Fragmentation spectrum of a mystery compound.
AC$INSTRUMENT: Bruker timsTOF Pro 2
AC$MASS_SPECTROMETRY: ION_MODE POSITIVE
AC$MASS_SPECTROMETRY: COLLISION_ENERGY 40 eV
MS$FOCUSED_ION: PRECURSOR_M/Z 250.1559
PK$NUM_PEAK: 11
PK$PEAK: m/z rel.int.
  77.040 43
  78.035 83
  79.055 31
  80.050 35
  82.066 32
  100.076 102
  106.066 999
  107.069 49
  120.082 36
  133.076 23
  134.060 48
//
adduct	[M+H]+
formula	C13H19N3O2
rdbe	6
smiles	O1CCNCC1CNC(=O)c1ncccc1CC
